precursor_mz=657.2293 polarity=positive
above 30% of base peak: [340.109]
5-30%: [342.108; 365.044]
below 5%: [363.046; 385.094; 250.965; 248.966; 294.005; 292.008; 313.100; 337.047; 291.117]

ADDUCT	[2M+Na]+
NEUTRAL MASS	317.1198
FORMULA	C16H19N3O2S
INSTRUMENT	Bruker timsTOF Pro 2
COLLISION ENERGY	stepped 20/40/60 eV
CCS	243.8
